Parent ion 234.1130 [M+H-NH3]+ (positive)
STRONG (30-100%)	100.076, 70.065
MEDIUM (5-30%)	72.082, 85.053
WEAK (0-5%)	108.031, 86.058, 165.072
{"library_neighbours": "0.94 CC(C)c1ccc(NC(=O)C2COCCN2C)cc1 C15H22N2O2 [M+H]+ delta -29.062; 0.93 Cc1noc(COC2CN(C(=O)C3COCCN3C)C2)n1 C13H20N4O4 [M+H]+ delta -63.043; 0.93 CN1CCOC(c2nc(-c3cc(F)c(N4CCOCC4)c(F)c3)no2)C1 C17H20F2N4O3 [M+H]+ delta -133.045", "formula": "C13H18N2O3", "fragments": "100.076 C5H10NO+, 86.058 C4H8NO+, 85.053 C4H7NO+, 72.082 C4H10N+, 70.065 C4H8N+", "diagnostic_ions": "100.076 = methylene-morpholinium", "smiles": "NCc1ccc(OCC(=O)N2CCOCC2)cc1", "instrument": "Bruker timsTOF Pro 2", "collision_energy": "60 eV", "ccs": "150.6"}
